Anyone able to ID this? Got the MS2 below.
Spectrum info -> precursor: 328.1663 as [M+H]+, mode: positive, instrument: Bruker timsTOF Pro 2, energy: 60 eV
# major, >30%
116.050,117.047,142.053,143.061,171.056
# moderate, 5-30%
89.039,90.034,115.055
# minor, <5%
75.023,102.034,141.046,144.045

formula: C18H21N3O3
smiles: CCOC(=O)C1CCCN(C(=O)c2ccc(-n3cccn3)cc2)C1
